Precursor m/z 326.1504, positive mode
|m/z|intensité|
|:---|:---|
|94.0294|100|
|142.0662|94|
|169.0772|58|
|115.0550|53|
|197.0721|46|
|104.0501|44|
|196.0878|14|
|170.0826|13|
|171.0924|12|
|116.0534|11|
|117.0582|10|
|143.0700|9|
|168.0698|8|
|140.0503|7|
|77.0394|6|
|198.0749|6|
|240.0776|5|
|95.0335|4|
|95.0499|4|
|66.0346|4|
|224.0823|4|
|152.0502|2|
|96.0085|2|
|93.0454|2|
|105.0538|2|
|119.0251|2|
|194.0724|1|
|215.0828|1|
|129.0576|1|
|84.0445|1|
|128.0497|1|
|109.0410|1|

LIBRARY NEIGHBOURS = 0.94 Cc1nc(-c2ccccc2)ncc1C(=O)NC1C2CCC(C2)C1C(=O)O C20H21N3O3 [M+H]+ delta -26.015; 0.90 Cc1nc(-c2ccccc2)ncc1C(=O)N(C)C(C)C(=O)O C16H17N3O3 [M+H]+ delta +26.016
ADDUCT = [M+H]+
NEUTRAL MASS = 325.1426
CANDIDATE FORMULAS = C18H19N3O3 (+1.5 ppm), C13H20ClN7O (+4.1 ppm), C18H19F4N (-6.9 ppm), C12H24ClN3O5 (+8.2 ppm); 38 CHNOPSFCl formulas within 10 ppm
FORMULA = C18H19N3O3
FRAGMENTS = 197.0721 C12H9N2O+, 169.0772 C11H9N2+, 94.0294 C5H4NO+
DIAGNOSTIC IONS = 77.0394 = phenyl
GROUPS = carboxylic acid, amide, benzene ring, pyrimidine
SMILES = C1(C(=O)O)CCCC1NC(=O)c1cnc(-c2ccccc2)nc1C
NAME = rac-(1R,2S)-2-(4-methyl-2-phenylpyrimidine-5-amido)cyclopentane-1-carboxylic acid
INSTRUMENT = Bruker timsTOF Pro 2
COLLISION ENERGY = 60 eV
CCS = 182.0
